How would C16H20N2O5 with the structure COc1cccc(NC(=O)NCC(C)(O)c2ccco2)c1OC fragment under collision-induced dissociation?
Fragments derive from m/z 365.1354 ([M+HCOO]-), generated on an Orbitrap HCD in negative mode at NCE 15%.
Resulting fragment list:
319.129/29,166.050/100,44.998/26,41.998/3
